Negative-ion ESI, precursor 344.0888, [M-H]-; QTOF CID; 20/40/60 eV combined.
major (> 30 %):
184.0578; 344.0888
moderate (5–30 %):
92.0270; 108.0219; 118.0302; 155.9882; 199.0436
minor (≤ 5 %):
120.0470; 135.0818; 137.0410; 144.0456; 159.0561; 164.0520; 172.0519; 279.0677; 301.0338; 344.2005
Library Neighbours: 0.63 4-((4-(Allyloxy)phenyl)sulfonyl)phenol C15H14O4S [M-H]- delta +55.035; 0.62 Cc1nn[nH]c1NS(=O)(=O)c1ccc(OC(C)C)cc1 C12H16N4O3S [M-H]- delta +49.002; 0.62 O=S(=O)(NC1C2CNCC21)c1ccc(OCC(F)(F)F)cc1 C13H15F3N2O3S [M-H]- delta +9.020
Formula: C14H17F2N3O3S
Fragments: 199.0436 C9H11O3S-, 135.0818 C9H11O-
Smiles: CC(C)Oc1ccc(S(=O)(=O)Nc2cnn(CC(F)F)c2)cc1
Name: N-[1-(2,2-difluoroethyl)-1H-pyrazol-4-yl]-4-(propan-2-yloxy)benzene-1-sulfonamide
